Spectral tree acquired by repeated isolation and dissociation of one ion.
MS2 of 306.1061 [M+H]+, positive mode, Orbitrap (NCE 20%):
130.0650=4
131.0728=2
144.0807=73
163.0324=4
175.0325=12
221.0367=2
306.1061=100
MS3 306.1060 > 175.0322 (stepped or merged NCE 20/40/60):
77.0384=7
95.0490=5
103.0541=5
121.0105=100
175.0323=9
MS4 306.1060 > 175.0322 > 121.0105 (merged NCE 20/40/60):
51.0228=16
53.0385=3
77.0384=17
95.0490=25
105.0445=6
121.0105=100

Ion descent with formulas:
C18H16N3S+ -(C9H9N)-> C9H7N2S+ -(C2H2N2)-> C7H5S+
{"formula": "C18H15N3S", "smiles": "Cc1cc2ccccc2n1Cc1nnc(-c2ccccc2)s1"}
